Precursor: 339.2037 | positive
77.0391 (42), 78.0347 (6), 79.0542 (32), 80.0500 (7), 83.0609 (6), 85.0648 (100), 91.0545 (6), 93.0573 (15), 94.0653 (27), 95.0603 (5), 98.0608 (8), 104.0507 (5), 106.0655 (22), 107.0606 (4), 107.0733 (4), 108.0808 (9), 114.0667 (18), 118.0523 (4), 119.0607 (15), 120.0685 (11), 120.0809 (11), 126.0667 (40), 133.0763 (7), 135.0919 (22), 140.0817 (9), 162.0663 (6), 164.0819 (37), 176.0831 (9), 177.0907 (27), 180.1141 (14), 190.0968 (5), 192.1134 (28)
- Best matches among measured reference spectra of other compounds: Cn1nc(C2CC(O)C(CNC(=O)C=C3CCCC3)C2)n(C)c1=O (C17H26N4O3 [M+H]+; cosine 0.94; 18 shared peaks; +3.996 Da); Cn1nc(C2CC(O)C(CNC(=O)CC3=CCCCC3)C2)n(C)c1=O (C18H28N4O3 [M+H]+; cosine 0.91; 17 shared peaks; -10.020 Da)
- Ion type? [M+H]+
- So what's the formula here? C16H26N4O4
- Fragmentation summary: 164.0819 C8H10N3O+; 126.0667 C5H8N3O+; 85.0648 C5H9O+; 79.0542 C6H7+; 77.0391 C6H5+
- What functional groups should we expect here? amide, alcohol, methoxy
- Predicted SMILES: COC1(C(=O)NCC2CC(c3nn(C)c(=O)n3C)CC2O)CCC1
- Instrument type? Bruker timsTOF Pro 2
- CE: 60 eV
- Collision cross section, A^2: 180.2
